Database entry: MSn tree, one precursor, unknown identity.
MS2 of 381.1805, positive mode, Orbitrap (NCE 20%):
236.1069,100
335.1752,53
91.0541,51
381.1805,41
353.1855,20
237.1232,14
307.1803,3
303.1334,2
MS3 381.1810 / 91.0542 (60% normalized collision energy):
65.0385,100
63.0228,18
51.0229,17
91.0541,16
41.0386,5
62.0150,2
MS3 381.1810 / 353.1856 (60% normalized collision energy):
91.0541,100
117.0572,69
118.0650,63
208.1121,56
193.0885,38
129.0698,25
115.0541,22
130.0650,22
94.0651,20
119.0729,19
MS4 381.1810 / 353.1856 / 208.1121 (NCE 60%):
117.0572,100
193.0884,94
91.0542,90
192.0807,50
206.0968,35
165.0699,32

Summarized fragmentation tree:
C22H25N2O4+, minus C15H18N2O4 gives C7H7+
C22H25N2O4+, minus CO gives C21H25N2O3+, minus C6H11NO3 gives C15H14N+
ADDUCT	[M+H]+
FORMULA	C22H24N2O4
SMILES	CC(C)C(NC(=O)Cn1ccc2cc(OCc3ccccc3)ccc21)C(=O)O
